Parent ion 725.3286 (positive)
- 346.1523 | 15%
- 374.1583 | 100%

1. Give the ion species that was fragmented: [2M+Na]+
2. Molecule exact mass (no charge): 351.1695
3. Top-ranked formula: C19H21N5O2
4. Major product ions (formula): 374.1583 C19H21N5NaO2+
5. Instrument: Bruker timsTOF Pro 2
6. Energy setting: 20 eV
7. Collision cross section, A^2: 252.8
